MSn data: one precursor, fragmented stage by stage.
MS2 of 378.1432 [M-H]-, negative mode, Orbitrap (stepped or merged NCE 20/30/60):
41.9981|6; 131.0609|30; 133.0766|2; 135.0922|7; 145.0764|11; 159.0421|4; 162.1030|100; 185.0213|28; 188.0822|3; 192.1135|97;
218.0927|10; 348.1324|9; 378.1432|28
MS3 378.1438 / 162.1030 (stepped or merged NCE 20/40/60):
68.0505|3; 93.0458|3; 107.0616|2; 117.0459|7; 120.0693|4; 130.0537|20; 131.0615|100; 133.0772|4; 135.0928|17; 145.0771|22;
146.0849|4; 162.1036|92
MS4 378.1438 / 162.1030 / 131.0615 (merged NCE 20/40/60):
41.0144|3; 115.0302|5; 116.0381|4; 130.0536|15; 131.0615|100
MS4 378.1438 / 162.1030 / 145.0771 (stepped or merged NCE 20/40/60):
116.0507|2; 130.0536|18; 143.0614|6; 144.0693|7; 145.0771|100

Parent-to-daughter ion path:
C19H19F3N3O2-, minus C10H7F3O2 gives C9H12N3-, minus CH5N gives C8H7N2-
C19H19F3N3O2-, minus C10H7F3O2 gives C9H12N3-, minus H3N gives C9H9N2-
FORMULA	C19H20F3N3O2
SMILES	O=C(Cc1ccc(C(F)(F)F)cc1)N1CCc2[nH]cnc2C12CCOCC2
